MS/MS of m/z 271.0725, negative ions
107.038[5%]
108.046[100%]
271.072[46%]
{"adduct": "[M-H]-", "candidate_formulas": "C14H12N2O4 (+0.3 ppm), C10H16F3O3P (+3.2 ppm), C8H13N6O3P (+4.0 ppm), C15H8N6 (-4.7 ppm), C15H13FN2S (+5.3 ppm); 34 CHNOPSFCl formulas within 10 ppm", "formula": "C14H12N2O4", "name": "N-(1,3-dioxaindan-5-yl)-4-methyl-6-oxo-1,6-dihydropyridine-3-carboxamide", "smiles": "c1c(C)c(C(=O)Nc2ccc3c(c2)OCO3)c[nH]c1=O", "instrument": "Bruker timsTOF Pro 2", "collision_energy": "stepped 20/40/60 eV", "ccs": "167.0"}
